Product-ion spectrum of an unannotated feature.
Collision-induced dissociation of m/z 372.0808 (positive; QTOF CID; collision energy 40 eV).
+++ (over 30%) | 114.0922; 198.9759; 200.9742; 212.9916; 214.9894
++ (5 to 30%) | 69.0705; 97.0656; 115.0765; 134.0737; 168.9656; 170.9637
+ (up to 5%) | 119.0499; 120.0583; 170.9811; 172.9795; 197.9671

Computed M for [M+H]+: 372.0808 - 1.0073 = 371.0735
The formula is C16H22BrNO4 (+0.8 ppm, RDBE 6).
Explaining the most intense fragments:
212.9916 C9H10BrO+, loss of C7H13NO3
198.9759 C8H8BrO+, loss of C8H15NO3
168.9656 C7H6Br+, loss of C9H17NO4
134.0737 C9H10O+, loss of C7H13BrNO3
115.0765 C6H11O2+, loss of C10H12BrNO2
114.0922 C6H12NO+, loss of C10H11BrO3
97.0656 C6H9O+, loss of C10H14BrNO3
Structural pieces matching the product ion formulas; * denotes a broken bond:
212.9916 *CCc1cc(Br)ccc1OC
198.9759 *Cc1cc(Br)ccc1OC
168.9656 *Cc1cc(Br)ccc1*
134.0737 *CCc1cc(*)ccc1OC
Result: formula C16H22BrNO4, SMILES COc1ccc(Br)cc1CCC(=O)NC(C)(C)CCC(=O)O
